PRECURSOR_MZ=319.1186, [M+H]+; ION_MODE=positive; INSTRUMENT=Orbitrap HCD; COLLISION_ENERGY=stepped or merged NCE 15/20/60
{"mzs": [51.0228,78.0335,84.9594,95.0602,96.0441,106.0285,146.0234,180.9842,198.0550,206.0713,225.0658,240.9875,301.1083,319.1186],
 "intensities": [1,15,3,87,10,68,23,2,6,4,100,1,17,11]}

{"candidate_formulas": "C18H14N4O2 (-1.1 ppm), C17H18O6 (+3.1 ppm), C9H23ClN4O4S (-4.8 ppm); 33 CHNOPSFCl formulas within 5 ppm", "formula": "C18H14N4O2", "precursor_ion": "C18H15N4O2+", "groups": "amide; benzene ring; pyridine", "smiles": "c1ccc(C(=O)Nc2ccccc2C(=O)Nc2ccccn2)cn1"}
